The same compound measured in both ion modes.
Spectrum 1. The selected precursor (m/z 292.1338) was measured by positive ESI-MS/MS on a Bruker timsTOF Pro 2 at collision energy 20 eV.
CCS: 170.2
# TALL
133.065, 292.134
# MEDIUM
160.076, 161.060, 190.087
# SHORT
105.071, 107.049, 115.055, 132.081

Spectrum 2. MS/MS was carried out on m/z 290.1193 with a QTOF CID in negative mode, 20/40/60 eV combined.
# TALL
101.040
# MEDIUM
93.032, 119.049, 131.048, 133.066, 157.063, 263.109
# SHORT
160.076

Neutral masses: 291.1265 from 292.1338 as [M+H]+; 291.1266 from 290.1193 as [M-H]-.
Neutral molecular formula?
C19H17NO2
Assigned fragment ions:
from the [M-H]- precursor, 263.109 C18H15O2-; 133.066 C9H9O-; 131.048 C9H7O-; 119.049 C8H7O-; 101.040 C8H5-
Structure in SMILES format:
O=C(NCC#Cc1ccccc1)C1COc2ccccc2C1
